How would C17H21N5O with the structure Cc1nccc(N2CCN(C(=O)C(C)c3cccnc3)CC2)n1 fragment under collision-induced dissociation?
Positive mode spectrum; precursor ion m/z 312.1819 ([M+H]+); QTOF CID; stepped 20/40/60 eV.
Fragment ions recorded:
77.039 41 C6H5+
78.034 72 C5H4N+
79.054 35
93.045 31 C5H5N2+
94.053 34 C5H6N2+
95.060 26 C5H7N2+
106.065 593 C7H8N+
109.077 24 C6H9N2+
122.071 24 C6H8N3+
123.079 36
134.062 44 C8H8NO+
136.087 206 C7H10N3+
177.110 30
179.130 194 C9H15N4+
203.118 32 C12H15N2O+
312.183 999 C17H22N5O+
